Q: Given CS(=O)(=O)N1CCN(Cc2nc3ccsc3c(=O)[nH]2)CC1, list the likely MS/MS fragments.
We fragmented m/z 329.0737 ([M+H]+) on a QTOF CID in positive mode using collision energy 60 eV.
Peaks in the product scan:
68.0496 21 [C4H6N+], 70.0653 20 [C4H8N+], 83.0607 41 [C4H7N2+], 97.0763 100 [C5H9N2+], 126.0012 38, 135.0019 22 [C6H3N2S+], 135.9857 14 [C6H2NOS+], 138.0021 16, 165.0126 19 [C7H5N2OS+], 166.0204 39 [C7H6N2OS+], 177.0701 66 [C6H13N2O2S+]
Collision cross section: 167.3
